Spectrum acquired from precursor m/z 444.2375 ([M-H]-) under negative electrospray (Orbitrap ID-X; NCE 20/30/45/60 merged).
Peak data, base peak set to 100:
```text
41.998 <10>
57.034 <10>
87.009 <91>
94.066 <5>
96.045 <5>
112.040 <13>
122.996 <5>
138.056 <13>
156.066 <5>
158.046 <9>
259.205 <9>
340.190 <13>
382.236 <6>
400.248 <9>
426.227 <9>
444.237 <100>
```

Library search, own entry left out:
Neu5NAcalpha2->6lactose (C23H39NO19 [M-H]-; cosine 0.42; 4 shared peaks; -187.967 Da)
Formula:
C25H35NO6
Proposed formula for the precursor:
C25H34NO6-
Identify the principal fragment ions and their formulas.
426.227 C25H32NO5-, 400.248 C24H34NO4-, 340.190 C21H26NO3-, 138.056 C7H8NO2-, 112.040 C5H6NO2-, 87.009 C3H3O3-, 57.034 C3H5O-, 41.998 CNO-
Mass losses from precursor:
H2O (water) to 426.227, CO2 (carbon dioxide) to 400.248
Which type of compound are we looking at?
Lipids and lipid-like molecules > Prenol lipids > Sesquiterpenoids
Top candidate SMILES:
CC=C(C)C1C=CC2CC(C)CC(C)C2C1C(O)=C1C(=O)NC(CC(C)(O)C(=O)O)C1=O
